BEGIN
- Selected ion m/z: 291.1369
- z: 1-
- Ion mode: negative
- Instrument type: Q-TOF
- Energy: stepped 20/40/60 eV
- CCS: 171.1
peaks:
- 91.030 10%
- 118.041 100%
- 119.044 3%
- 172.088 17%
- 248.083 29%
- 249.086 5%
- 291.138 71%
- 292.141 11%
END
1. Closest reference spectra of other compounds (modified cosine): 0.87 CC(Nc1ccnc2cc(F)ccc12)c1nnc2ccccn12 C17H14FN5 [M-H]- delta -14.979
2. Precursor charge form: [M-H]-
3. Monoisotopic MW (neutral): 292.1436
4. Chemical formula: C16H16N6
5. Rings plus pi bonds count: 12
6. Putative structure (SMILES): CC(C)C(Nc1ccc(C#N)cn1)c1nnc2ccccn12
